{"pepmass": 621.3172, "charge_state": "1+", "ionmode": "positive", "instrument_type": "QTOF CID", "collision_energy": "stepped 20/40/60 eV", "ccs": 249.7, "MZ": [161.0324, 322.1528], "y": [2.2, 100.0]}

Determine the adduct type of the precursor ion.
[2M+Na]+
Monoisotopic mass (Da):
299.1634
Empirical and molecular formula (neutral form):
C17H21N3O2
What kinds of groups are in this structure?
urea, benzene ring, pyrrolidine
Candidate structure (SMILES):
Cc1cc(CNC(=O)N2CCC(Cc3ccccc3)C2)no1
